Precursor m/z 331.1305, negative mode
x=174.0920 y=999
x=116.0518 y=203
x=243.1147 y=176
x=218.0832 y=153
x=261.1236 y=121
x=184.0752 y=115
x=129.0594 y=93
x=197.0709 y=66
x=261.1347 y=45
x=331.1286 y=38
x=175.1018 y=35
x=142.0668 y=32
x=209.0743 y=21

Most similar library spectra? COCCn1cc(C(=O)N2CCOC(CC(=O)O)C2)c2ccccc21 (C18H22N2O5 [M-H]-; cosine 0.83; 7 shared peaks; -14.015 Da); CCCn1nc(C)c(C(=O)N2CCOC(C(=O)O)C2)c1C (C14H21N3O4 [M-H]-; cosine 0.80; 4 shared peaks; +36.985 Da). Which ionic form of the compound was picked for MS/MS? [M-H]-. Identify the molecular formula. C17H20N2O5. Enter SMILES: COCCn1cc(C(=O)N2CCOC(C(=O)O)C2)c2ccccc21. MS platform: Bruker timsTOF Pro 2. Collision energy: 40 eV. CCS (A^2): 178.9.
